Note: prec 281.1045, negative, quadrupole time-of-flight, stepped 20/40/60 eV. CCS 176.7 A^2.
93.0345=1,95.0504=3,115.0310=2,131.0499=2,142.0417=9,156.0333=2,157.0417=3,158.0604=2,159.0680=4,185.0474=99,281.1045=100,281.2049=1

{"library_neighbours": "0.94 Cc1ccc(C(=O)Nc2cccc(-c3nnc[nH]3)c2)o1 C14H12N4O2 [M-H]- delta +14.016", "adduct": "[M-H]-", "formula": "C15H14N4O2", "fragments": "185.0474 C9H5N4O-; 159.0680 C8H7N4-; 142.0417 C8H4N3-", "name": "3,5-dimethyl-N-[3-(4H-1,2,4-triazol-3-yl)phenyl]furan-2-carboxamide", "smiles": "Cc1cc(C)c(C(=O)Nc2cccc(-c3nnc[nH]3)c2)o1"}
